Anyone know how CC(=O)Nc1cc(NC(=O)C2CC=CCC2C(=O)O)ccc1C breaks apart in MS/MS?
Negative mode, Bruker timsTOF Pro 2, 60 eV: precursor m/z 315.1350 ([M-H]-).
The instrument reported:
s (>30%) | 121.078
m (5-30%) | 148.065, 147.056, 133.042, 80.051
w (<5%) | 163.085, 119.063, 107.051
